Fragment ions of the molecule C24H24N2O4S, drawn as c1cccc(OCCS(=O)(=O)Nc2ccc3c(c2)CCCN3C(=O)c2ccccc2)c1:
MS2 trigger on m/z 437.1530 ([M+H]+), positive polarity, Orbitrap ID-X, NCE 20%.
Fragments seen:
105.034 6
251.118 14
252.125 100
279.149 2
437.153 22
